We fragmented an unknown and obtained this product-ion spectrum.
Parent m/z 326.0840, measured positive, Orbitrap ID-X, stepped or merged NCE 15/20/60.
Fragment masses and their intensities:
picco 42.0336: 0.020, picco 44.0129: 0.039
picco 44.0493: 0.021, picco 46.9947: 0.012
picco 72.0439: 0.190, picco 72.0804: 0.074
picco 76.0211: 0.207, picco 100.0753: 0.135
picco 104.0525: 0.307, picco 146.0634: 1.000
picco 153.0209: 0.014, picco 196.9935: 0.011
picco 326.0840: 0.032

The [M+H]+ assignment implies a neutral mass of 326.0840 - 1.0073 = 325.0767 Da.
Accurate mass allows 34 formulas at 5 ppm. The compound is C13H16ClN5OS (+1.0 ppm, 8 rings plus double bonds).
Going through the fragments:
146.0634 C6H12NOS+, loss of C7H5ClN4
104.0525 C4H10NS+, loss of C9H7ClN4O
100.0753 C5H10NO+, loss of C8H7ClN4S
72.0804 C4H10N+, loss of C9H7ClN4OS
72.0439 C3H6NO+, loss of C10H11ClN4S
Compound: CCN(CC)C(=O)CSc1nnnn1-c1ccc(Cl)cc1; Formula: C13H16ClN5OS
